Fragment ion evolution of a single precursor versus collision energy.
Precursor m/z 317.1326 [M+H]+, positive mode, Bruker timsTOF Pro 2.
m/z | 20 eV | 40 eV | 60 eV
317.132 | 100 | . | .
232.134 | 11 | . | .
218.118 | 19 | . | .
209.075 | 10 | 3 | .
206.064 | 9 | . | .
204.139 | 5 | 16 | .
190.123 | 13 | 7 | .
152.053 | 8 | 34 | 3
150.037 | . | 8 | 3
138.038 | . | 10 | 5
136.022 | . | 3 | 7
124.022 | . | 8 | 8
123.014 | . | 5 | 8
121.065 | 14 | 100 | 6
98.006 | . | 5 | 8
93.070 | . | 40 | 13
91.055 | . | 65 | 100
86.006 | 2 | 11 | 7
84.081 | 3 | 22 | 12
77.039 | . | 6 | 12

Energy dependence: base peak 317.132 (C17H21N2O2S+) at low CE -> 91.055 (C7H7+) at high CE.
Question: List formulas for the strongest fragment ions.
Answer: 232.134 C14H18NO2+, 218.118 C13H16NO2+, 204.139 C13H18NO+, 190.123 C12H16NO+, 152.053 C8H10NS+, 138.038 C7H8NS+, 121.065 C8H9O+, 93.070 C7H9+
Question: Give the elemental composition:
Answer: C17H20N2O2S
Question: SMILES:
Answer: Cc1ccc(OCC(=O)N2CCCCC2c2nccs2)cc1
